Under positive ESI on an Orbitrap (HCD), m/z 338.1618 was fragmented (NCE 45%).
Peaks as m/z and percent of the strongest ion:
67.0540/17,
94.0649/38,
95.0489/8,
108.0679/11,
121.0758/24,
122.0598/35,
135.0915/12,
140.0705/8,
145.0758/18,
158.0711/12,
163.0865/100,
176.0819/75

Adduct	[M+H]+
Neutral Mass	337.1539
Precursor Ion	C18H20N5O2+
Fragments	176.0819 C9H10N3O+, 163.0865 C9H11N2O+, 145.0758 C9H9N2+, 121.0758 C7H9N2+, 67.0540 C5H7+
Formula	C18H19N5O2
Rdbe	12
Groups	ester, benzene ring, pyrimidine
Smiles	Cc1ncc(C(=O)Oc2ccc(-c3ncn(C)n3)cc2)c(C(C)C)n1
